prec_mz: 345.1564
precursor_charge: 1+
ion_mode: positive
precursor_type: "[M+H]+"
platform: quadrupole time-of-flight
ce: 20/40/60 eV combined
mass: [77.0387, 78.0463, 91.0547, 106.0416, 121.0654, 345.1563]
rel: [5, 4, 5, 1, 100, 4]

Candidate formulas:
C17H20N4O4 (+1.9 ppm), C12H21ClN8O2 (+4.4 ppm), C12H26FN2O6P (-6.2 ppm), C16H23F2N2O2P (+7.6 ppm); 61 CHNOPSFCl formulas within 10 ppm
Which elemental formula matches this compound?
C17H20N4O4
Assigned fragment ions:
121.0654 C8H9O+; 91.0547 C7H7+; 78.0463 C6H6+; 77.0387 C6H5+
Which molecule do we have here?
1-({1-[(4-methoxyphenyl)methyl]-1H-pyrazol-3-yl}carbamoyl)pyrrolidine-3-carboxylic acid
Annotation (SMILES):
COc1ccc(Cn2ccc(NC(=O)N3CCC(C(=O)O)C3)n2)cc1
